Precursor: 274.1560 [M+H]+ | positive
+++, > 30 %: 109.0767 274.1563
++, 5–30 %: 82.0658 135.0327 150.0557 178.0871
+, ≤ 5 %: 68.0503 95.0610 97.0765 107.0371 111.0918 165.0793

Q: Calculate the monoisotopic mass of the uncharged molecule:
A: 273.1477
Q: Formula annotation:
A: C15H19N3O2
Q: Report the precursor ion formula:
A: C15H20N3O2+
Q: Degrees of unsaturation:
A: 8
Q: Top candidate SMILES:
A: COc1ccc2c(c1)N(Cc1cn(C)nc1C)CCO2
Q: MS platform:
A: Bruker timsTOF Pro 2
Q: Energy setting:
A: stepped 20/40/60 eV
Q: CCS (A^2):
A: 165.7
